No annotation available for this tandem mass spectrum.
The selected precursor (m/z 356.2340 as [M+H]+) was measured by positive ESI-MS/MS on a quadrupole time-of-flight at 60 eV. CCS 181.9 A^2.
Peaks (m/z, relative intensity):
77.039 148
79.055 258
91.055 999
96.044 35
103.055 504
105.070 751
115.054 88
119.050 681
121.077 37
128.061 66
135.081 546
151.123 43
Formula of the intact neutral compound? C21H29N3O2. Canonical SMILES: COCc1ccc(CN2CCC(Oc3ccnc(CN(C)C)c3)C2)cc1.
